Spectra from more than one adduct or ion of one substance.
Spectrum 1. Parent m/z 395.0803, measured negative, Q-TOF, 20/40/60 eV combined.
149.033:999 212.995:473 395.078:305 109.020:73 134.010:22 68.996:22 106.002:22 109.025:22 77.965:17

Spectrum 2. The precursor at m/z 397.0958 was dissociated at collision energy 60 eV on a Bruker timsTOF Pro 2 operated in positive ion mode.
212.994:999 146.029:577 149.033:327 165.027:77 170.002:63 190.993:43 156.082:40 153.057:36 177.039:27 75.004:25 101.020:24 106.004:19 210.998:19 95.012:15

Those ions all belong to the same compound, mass 396.0876 from 395.0803 as [M-H]-; 396.0885 from 397.0958 as [M+H]+.
Assigned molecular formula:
C17H15F3N4O2S
Fragment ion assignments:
from the [M+H]+ precursor, 212.994 C5H4F3N2O2S+, 170.002 C5H4N3O2S+, 149.033 C5H4F3N2+, 146.029 C5H8NO2S+
Q: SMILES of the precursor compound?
Cn1cc(S(=O)(=O)N2CC=C(c3ccc(C#N)cc3)CC2)c(C(F)(F)F)n1
Identity:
4-(1-{[1-methyl-3-(trifluoromethyl)-1H-pyrazol-4-yl]sulfonyl}-1,2,3,6-tetrahydropyridin-4-yl)benzonitrile
